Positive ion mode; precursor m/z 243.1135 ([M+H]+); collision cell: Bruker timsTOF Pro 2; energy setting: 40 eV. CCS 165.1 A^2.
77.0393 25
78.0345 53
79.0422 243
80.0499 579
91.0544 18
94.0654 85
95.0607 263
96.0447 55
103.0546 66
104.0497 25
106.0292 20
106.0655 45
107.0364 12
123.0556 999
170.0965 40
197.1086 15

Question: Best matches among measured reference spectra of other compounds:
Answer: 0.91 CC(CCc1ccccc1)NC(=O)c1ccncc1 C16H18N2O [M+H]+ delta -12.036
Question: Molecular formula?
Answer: C14H14N2O2
Question: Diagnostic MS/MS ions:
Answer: 77.0393 = phenyl
Question: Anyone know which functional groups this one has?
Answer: amide; alcohol; benzene ring; pyridine
Question: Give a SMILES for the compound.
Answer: C(CO)(NC(=O)c1ccncc1)c1ccccc1
Question: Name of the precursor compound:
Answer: N-[(1R)-2-hydroxy-1-phenylethyl]pyridine-4-carboxamide
